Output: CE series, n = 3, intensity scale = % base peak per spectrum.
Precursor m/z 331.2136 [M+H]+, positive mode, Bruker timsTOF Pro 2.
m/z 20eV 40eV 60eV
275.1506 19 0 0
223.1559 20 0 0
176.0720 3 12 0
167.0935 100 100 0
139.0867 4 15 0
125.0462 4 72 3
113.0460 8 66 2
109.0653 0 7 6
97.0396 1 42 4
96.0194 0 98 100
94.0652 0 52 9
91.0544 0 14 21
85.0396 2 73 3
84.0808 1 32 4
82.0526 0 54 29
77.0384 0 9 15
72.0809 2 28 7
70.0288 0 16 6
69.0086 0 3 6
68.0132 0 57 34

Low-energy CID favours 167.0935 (C7H11N4O+), whereas high-energy CID favours 96.0194 (C3H2N3O+).
Q: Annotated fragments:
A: 275.1506 C14H19N4O2+, 223.1559 C11H19N4O+, 176.0720 C10H10NO2+, 167.0935 C7H11N4O+, 125.0462 C4H5N4O+, 113.0460 C3H5N4O+, 96.0194 C3H2N3O+, 91.0544 C7H7+
Q: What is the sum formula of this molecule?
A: C18H26N4O2
Q: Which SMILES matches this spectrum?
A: CCC(CNC(=O)c1cn(C(C)(C)C)nn1)Oc1cccc(C)c1
